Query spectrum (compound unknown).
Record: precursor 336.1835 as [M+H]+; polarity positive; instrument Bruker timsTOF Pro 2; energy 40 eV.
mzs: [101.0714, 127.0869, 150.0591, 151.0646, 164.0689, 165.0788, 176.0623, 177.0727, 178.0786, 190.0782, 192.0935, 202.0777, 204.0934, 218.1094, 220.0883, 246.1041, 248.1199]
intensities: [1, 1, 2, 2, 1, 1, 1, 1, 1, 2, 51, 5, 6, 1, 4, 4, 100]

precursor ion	C16H23FN5O2+
formula	C16H22FN5O2
groups	amide; tertiary amine; aniline nitrogen; benzene ring; morpholine; imidazole; aryl fluoride
smiles	CN(CC(N)=O)CC1CN(c2nc3c(F)cccc3n2C)CCO1
name	2-({[4-(4-fluoro-1-methyl-1H-1,3-benzodiazol-2-yl)morpholin-2-yl]methyl}(methyl)amino)acetamide
